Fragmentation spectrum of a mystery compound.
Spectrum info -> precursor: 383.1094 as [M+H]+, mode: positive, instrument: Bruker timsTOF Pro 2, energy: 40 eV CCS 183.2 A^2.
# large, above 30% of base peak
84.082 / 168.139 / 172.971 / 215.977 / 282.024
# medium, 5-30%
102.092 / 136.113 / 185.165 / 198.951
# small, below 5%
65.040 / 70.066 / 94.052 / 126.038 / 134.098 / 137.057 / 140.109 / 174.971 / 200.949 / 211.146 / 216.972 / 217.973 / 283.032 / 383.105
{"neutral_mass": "382.1004", "precursor_ion": "C16H24BrN4O2+", "fragments": "282.024 C11H13BrN3O+, 215.977 C6H7BrN3O+, 198.951 C6H4BrN2O+, 172.971 C5H6BrN2+, 168.139 C10H18NO+, 136.113 C9H14N+, 102.092 C5H12NO+, 84.082 C5H10N+", "diagnostic_ions": "70.066 = pyrrolinium (proline/pyrrolidine immonium)", "formula": "C16H23BrN4O2", "rdbe": "7", "groups": "methoxy, tertiary amine, urea, pyridine, pyrrolidine, aryl bromide", "smiles": "COC1CCN(C2CCCC2NC(=O)Nc2ccncc2Br)C1", "name": "rac-1-(3-bromopyridin-4-yl)-3-[(1R,2S)-2-(3-methoxypyrrolidin-1-yl)cyclopentyl]urea"}
